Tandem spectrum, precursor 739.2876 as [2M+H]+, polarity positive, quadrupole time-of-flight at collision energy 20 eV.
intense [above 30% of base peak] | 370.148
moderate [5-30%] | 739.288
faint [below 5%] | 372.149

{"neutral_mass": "369.1399", "formula": "C21H23NO3S", "fragments": "370.148 C21H24NO3S+", "rdbe": "11"}
